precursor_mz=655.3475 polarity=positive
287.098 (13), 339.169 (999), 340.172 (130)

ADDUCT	[2M+Na]+
FORMULA	C18H24N2O3
PRECURSOR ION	C36H48N4NaO6+
INSTRUMENT	Bruker timsTOF Pro 2
COLLISION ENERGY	40 eV
CCS	248.5
